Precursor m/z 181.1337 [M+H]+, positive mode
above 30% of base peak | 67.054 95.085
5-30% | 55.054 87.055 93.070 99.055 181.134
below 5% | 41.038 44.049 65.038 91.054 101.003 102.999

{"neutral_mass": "180.1263", "formula": "C10H16N2O", "class": "Organoheterocyclic compounds > Azolines > Oxazolines", "name": "Rilmenidine", "smiles": "C1COC(NC(C2CC2)C2CC2)=N1", "instrument": "Orbitrap ID-X", "collision_energy": "NCE 30"}
